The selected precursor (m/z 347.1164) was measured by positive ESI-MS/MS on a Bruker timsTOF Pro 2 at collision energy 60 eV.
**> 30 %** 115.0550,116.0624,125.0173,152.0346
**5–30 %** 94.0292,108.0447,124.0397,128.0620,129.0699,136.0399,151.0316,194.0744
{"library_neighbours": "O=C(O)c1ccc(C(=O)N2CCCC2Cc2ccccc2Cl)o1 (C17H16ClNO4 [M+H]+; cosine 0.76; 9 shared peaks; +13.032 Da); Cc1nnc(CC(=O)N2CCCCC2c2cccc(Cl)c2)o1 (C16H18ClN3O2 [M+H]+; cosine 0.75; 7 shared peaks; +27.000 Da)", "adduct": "[M+H]+", "neutral_mass": "346.1084", "candidate_formulas": "C10H21Cl2FN6O2 (+1.2 ppm), C15H20ClFN2O4 (-1.3 ppm), C18H19ClN2O3 (+2.0 ppm), C12H20ClN6O2P (+5.0 ppm), C10H20F2N4O5S (-9.0 ppm); 92 CHNOPSFCl formulas within 10 ppm", "formula": "C18H19ClN2O3", "smiles": "COc1cc(=O)[nH]cc1C(=O)N1CCCCC1c1ccc(Cl)cc1"}
